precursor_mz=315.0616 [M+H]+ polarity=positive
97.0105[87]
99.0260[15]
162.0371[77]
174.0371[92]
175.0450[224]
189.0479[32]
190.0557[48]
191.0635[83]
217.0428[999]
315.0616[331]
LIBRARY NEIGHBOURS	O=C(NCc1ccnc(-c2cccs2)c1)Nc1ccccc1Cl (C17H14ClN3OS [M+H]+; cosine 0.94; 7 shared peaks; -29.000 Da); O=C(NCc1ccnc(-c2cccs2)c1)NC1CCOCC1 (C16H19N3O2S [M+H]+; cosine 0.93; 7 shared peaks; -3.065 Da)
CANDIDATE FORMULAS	C15H16ClFO2S (-0.1 ppm), C16H14N2OS2 (-1.4 ppm), C16H6N6O2 (-2.9 ppm); 43 CHNOPSFCl formulas within 5 ppm
FORMULA	C16H14N2OS2
FRAGMENTS	217.0428 C11H9N2OS+; 175.0450 C10H9NS+; 174.0371 C10H8NS+
GROUPS	amide, pyridine, thiophene
SMILES	O=C(Cc1ccsc1)NCc1ccnc(-c2cccs2)c1
INSTRUMENT	Orbitrap ID-X
COLLISION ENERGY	NCE 45
